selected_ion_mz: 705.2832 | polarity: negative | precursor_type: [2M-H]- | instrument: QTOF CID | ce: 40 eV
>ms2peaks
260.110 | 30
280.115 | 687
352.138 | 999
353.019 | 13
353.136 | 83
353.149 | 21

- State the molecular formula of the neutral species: C18H21F2NO4
- Substructures: carboxylic acid; amide; benzene ring; aryl fluoride
- Structure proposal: c1(F)cccc(C2CC2C(=O)N(CCC(=O)O)CC2CCCO2)c1F
- What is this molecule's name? 3-{1-[2-(2,3-difluorophenyl)cyclopropyl]-N-[(oxolan-2-yl)methyl]formamido}propanoic acid
